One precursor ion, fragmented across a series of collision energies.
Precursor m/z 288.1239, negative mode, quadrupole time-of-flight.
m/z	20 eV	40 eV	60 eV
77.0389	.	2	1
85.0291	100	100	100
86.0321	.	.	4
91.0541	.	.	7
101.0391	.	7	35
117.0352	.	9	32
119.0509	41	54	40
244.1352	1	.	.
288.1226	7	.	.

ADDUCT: [M-H]-
FRAGMENTS: 119.0509 C8H7O-; 117.0352 C8H5O-; 101.0391 C8H5-; 85.0291 C4H5O2-
FORMULA: C16H19NO4
SMILES: CC1CN(C(=O)C2(C(=O)O)CC2)CC(c2ccccc2)O1
